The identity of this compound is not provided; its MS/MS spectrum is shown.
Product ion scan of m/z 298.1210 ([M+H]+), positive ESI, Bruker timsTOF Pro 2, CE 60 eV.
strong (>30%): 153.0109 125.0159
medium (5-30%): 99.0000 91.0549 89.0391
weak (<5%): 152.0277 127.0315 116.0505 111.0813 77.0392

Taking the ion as [M+H]+, the neutral mass is 298.1210 - 1.0073 = 297.1137 Da.
31 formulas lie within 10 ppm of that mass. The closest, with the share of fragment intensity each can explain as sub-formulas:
C15H20ClNO3 +1.9 ppm, 100%
C14H20NO4P +2.5 ppm, 100%
C13H19N3O3S -3.3 ppm, 100%
Fragments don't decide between C15H20ClNO3 and C14H20NO4P here. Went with C15H20ClNO3 (+1.9 ppm, RDBE 6).
Product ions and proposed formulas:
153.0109 C8H6ClO+, loss of C7H15NO2
127.0315 C7H8Cl+, loss of C8H13NO3
125.0159 C7H6Cl+, loss of C8H15NO3; chlorobenzyl
91.0549 C7H7+, loss of C8H14ClNO3
89.0391 C7H5+, loss of C8H16ClNO3
Here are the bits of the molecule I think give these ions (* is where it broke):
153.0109 *C(=O)c1cccc(C)c1Cl
127.0315 *c1cccc(C)c1Cl
125.0159 *c1cccc(C)c1Cl
91.0549 *c1cccc(C)c1*
With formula C15H20ClNO3, the structure that explains the spectrum is Cc1cccc(C(=O)NC(C)(CC(=O)O)C(C)C)c1Cl.
